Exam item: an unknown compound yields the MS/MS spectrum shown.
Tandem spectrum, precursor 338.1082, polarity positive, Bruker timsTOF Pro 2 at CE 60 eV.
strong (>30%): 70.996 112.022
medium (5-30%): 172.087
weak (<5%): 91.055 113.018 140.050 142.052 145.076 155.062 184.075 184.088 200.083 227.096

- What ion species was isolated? [M+H]+
- Formula: C17H15N5OS
- Which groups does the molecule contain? benzene ring, pyrazole, thiazole, pyrimidine
- Structure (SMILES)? Cc1nc(Cn2cnc3c(cnn3-c3ccccc3C)c2=O)cs1
